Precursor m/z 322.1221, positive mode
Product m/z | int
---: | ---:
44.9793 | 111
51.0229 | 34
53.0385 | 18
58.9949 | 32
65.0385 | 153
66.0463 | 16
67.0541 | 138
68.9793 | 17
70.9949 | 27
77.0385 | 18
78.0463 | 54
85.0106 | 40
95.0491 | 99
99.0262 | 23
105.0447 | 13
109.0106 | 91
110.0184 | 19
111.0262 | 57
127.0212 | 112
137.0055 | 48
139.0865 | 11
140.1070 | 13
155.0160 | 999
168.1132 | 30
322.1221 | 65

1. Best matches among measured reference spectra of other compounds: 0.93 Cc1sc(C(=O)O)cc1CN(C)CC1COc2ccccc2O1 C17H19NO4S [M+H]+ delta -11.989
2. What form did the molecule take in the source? [M+H]+
3. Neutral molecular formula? C15H19N3O3S
4. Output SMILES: Cc1noc(C2CCCN(Cc3cc(C(=O)O)sc3C)C2)n1
5. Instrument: Orbitrap ID-X, MSn scans merged into one pseudo-MS2
6. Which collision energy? stepped or merged NCE 20/30/40/60
